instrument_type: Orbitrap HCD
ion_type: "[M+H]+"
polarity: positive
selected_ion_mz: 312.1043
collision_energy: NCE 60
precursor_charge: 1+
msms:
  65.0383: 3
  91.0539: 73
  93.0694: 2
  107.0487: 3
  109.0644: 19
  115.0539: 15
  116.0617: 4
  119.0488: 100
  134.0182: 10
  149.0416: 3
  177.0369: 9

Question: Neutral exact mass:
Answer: 311.0980
Question: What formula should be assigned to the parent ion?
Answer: C18H18NO2S+
Question: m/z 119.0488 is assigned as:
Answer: C8H7O+
Question: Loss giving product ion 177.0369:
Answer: C8H9NO
Question: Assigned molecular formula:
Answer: C18H17NO2S
Question: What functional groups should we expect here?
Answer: amide; benzene ring; furan; thiophene
Question: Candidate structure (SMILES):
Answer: C(Cc1ccc(-c2ccoc2)s1)NC(=O)c1ccccc1C
